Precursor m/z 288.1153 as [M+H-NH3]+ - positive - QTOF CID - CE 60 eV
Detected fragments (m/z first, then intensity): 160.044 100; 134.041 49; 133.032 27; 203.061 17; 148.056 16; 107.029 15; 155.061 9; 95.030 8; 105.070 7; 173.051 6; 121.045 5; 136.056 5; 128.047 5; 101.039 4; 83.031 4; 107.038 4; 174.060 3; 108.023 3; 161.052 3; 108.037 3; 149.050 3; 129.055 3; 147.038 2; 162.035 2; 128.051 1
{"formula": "C15H17FN4O2", "groups": "amide; benzene ring; pyrazole; aryl fluoride", "smiles": "CCN(CC(N)=O)C(=O)c1cc(C)n(-c2ccc(F)cc2)n1"}
